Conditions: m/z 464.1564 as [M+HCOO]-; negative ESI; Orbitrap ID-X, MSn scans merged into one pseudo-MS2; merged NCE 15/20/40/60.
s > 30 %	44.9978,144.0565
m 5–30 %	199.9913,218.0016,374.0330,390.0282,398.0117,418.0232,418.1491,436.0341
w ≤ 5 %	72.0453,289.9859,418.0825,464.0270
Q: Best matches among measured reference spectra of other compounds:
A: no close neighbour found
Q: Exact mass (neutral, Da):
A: 419.1569
Q: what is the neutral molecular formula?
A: C20H20F3N5O2
Q: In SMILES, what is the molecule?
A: CC(NCc1nc2ccc(Oc3cc(F)c(F)c(F)c3)nc2n1C1CCC1)C(N)=O
